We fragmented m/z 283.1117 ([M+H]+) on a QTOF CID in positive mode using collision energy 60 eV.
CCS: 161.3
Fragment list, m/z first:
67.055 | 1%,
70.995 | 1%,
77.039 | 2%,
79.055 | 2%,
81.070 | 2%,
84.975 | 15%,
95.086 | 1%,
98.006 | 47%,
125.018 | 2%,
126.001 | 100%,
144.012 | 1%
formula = C13H18N2O3S
smiles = Cc1nc(C(=O)N2CCCCC2CCC(=O)O)cs1
